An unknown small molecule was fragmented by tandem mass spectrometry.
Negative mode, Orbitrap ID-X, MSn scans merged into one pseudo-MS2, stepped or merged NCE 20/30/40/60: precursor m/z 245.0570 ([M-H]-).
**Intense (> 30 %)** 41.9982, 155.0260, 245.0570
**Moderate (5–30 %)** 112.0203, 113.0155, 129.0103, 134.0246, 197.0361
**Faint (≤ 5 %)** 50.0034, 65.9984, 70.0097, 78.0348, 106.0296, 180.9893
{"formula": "C9H11FN2O5", "groups": "alcohol; pyrimidine; aryl fluoride", "smiles": "O=c1[nH]c(=O)n(C2CC(O)C(CO)O2)cc1F", "name": "floxuridine"}
